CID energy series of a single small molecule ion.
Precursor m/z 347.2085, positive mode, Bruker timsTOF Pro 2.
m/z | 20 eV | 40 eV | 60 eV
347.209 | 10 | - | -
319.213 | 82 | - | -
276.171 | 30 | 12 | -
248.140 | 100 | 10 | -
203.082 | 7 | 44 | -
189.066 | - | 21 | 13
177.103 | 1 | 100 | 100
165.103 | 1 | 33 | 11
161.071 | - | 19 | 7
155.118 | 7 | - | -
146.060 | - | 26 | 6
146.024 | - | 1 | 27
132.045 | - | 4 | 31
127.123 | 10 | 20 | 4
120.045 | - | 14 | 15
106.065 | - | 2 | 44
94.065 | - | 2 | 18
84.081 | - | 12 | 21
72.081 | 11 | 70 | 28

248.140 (C13H18N3O2+) rules the low-energy spectrum, and 177.103 (C10H13N2O+) rules the high-energy one.
ADDUCT	[M+H]+
FORMULA	C18H26N4O3
SMILES	CCNC(=O)c1cccc(NC(=O)CN2CCCNC(=O)C2CC)c1
